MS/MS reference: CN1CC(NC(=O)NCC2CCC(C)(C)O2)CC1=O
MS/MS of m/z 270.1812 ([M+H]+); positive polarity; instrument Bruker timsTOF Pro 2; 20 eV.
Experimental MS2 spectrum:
ABUNDANT [over 30%]: 98.0611 130.1235 | LESS ABUNDANT [5 to 30%]: 95.0862 112.1129 115.0875 155.1189 173.1288 270.1819 | LOW ABUNDANCE [up to 5%]: 154.1227 156.1027 158.0931 252.1716
Ion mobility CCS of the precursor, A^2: 167.2
